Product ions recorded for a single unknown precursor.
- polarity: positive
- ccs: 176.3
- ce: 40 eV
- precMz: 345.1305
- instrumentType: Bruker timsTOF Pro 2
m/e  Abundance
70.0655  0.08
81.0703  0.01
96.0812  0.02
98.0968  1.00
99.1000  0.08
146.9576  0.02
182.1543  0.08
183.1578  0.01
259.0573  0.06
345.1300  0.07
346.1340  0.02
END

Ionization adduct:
[M+H]+
MolecularFormula:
C15H24N2O3S2
Structure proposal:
O=S(=O)(NC1CCN(CC2CCCOC2)CC1)c1cccs1
